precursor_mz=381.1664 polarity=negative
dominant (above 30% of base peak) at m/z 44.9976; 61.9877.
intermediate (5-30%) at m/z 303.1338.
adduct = [M+HCOO]-
candidate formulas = C17H24N2O5 (-1.0 ppm), C12H24F4N2O4 (+2.9 ppm), C8H23F3N8OS (+4.3 ppm); 20 CHNOPSFCl formulas within 5 ppm
formula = C17H24N2O5
fragments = 303.1338 C16H19N2O4-, 44.9976 CHO2-
smiles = COC(=O)CCCNC(=O)c1ccc(OCC2CCOCC2)nc1
instrument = Orbitrap ID-X
collision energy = 20% (normalized)
